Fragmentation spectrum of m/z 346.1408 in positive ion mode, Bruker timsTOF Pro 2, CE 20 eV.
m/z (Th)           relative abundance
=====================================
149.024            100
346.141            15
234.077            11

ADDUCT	[M+H]+
FORMULA	C17H19N3O5
GROUPS	amide, benzene ring, morpholine
SMILES	CC(C)c1nnc(C2COCCN2C(=O)c2cccc3c2OCO3)o1
